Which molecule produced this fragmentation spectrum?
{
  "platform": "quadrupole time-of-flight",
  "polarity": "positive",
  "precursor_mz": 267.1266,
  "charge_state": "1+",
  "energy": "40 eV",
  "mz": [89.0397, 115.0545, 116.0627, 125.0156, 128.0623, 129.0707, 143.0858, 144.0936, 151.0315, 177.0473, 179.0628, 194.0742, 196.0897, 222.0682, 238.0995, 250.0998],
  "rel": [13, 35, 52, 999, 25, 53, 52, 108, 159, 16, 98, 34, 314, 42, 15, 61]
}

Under [M+H]+, neutral M equals 267.1266 - 1.0073 = 266.1193 Da.
Note: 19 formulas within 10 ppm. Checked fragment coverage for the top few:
C9H16F2N4O3 +1.0 ppm, 42%
C14H19ClN2O +2.8 ppm, 78%
C13H19N2O2P +3.4 ppm, 74%
With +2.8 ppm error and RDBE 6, C14H19ClN2O fits the fragments better than the alternatives.
Working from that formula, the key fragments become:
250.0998 C14H17ClNO+, loss of ammonia (H3N)
196.0897 C11H15ClN+, loss of C3H5NO
179.0628 C11H12Cl+, loss of C3H8N2O
151.0315 C9H8Cl+, loss of C5H12N2O
144.0936 C11H12+, loss of C3H8ClN2O
129.0707 C10H9+, loss of C4H11ClN2O
125.0156 C7H6Cl+, loss of C7H14N2O; chlorobenzyl
The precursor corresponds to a C14H19ClN2O species with structure NCCC(=O)N1CCCC1Cc1ccccc1Cl.
